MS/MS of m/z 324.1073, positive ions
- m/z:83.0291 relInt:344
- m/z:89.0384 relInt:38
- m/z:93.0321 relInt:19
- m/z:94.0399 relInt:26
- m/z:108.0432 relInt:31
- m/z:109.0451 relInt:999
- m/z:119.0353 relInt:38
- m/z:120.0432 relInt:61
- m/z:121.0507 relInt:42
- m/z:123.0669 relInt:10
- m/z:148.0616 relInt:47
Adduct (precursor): [M+H]+
Neutral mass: 323.0994
Possible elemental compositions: C9H18N5O6P (+1.7 ppm), C14H12F3N5O (+1.9 ppm), C16H21NO2S2 (-4.2 ppm), C9H19ClN7O2P (-8.1 ppm); 54 CHNOPSFCl formulas within 10 ppm
Give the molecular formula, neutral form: C14H12F3N5O
Detected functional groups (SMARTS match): benzene ring, imidazole, pyrimidine, trifluoromethyl
Tentative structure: CN(Cc1ccccc1OC(F)(F)F)c1ncnc2nc[nH]c12
MS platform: Bruker timsTOF Pro 2
Collision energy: 60 eV
CCS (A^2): 162.2
